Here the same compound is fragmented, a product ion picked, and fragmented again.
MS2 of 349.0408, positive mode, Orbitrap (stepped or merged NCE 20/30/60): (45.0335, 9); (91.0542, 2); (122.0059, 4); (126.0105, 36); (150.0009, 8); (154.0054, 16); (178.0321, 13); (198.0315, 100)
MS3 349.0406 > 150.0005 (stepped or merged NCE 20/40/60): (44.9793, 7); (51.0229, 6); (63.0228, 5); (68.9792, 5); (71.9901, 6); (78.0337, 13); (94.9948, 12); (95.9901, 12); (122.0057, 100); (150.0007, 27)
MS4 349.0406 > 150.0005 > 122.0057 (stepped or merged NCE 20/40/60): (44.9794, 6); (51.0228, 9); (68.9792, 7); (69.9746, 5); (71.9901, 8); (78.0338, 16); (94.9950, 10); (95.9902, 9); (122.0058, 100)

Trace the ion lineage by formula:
C16H14ClN2O3S+ -(C9H10ClNO2)-> C7H4NOS+ -(CO)-> C6H4NS+
{"adduct": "[M+H]+", "formula": "C16H13ClN2O3S", "smiles": "O=C(Nc1ccc(Cl)cc1)OCCSc1nc2ccccc2o1", "name": "2-(1,3-benzoxazol-2-ylsulfanyl)ethyl 4-chlorophenylcarbamate"}
